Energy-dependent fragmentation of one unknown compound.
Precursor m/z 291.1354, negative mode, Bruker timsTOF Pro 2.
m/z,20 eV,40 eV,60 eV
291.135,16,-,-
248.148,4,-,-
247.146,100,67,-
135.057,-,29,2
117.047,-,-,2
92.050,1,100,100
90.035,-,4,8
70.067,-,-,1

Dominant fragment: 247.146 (C14H19N2O2-) at low energy, 92.050 (C6H6N-) at high energy.
Ion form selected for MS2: [M-H]-
Note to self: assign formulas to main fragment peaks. 247.146 C14H19N2O2-; 135.057 C7H7N2O-; 92.050 C6H6N-
Empirical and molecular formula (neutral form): C15H20N2O4
What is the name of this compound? 6-[(4-ethyloxan-4-yl)carbamoyl]-2-methylpyridine-3-carboxylic acid
Compound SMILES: CCC1(NC(=O)c2ccc(C(=O)O)c(C)n2)CCOCC1
